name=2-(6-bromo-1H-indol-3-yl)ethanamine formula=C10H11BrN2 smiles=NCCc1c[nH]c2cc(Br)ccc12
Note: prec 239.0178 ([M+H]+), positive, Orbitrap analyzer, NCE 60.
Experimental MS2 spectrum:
(90.046 4);(115.054 10);(116.062 11);(117.057 17);(130.065 2);(142.065 19);(143.073 100);(221.991 2)
